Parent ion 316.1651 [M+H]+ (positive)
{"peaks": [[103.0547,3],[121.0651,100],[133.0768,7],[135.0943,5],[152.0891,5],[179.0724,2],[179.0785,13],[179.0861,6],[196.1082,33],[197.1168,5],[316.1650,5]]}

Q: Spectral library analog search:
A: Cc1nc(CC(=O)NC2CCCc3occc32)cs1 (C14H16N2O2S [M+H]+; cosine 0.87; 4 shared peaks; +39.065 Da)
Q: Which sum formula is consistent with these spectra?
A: C17H21N3O3
Q: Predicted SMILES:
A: Cn1cc(C(=O)NC2CCCc3occc32)c(C2CCOC2)n1
Q: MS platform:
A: Bruker timsTOF Pro 2
Q: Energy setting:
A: 20 eV
Q: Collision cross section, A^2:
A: 176.0
